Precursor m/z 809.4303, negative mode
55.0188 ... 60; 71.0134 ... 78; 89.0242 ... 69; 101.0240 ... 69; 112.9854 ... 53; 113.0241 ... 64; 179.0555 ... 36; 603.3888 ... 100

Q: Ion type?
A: [M-H]-
Q: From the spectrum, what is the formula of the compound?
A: C42H66O15
Q: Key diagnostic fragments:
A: 113.0241 = hexuronic-acid or hexose ring fragment
Q: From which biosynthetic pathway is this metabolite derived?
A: Terpenoids > Triterpenoids > Ursane and Taraxastane triterpenoids
Q: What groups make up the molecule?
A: carboxylic acid; ester; alcohol; glycoside
Q: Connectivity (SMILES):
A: C12CCC3(C)C(CC=C4C5C(C)C(C)CCC5(C(=O)OC5OC(CO)C(O)C(O)C5O)CCC43C(=O)O)C1(C)CCC(OC1OC(CO)C(O)C(O)C1O)C2(C)C
Q: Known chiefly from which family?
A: Rubiaceae
Q: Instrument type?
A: Orbitrap ID-X, MSn scans merged into one pseudo-MS2
Q: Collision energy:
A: merged NCE 20/30/40/60
